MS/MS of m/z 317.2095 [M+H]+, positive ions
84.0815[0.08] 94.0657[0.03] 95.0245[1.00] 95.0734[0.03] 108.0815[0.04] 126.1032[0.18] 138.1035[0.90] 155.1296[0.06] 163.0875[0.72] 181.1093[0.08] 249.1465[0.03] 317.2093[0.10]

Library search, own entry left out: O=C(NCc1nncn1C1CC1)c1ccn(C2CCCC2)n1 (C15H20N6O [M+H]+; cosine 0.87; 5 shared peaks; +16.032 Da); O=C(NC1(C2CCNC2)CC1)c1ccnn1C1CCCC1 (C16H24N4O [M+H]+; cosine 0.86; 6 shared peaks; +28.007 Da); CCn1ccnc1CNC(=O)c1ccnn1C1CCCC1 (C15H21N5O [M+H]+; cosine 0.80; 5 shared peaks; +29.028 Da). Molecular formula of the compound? C16H24N6O. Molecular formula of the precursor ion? C16H25N6O+. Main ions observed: 181.1093 C8H13N4O+; 163.0875 C9H11N2O+; 155.1296 C7H15N4+; 138.1035 C7H12N3+; 126.1032 C6H12N3+; 95.0245 C4H3N2O+. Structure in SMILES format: N(Cc1nnc(C(C)C)n1C)C(=O)c1ccn(C2CCCC2)n1. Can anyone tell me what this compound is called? 1-cyclopentyl-N-{[4-methyl-5-(propan-2-yl)-4H-1,2,4-triazol-3-yl]methyl}-1H-pyrazole-3-carboxamide. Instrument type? Bruker timsTOF Pro 2. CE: 40 eV. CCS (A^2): 184.9.
